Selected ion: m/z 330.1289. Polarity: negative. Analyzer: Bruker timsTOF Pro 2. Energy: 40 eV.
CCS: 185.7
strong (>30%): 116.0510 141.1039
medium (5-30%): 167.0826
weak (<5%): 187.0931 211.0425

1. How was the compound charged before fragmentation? [M-H]-
2. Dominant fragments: 167.0826 C8H11N2O2-; 141.1039 C7H13N2O-; 116.0510 C8H6N-
3. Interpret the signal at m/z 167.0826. C8H11N2O2-
4. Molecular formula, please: C17H21N3O2S
5. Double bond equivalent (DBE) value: 9
6. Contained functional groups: amide, thioether, benzene ring, indole
7. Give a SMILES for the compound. CC(C)CNC(=O)C1CSCN1C(=O)c1c[nH]c2ccccc12
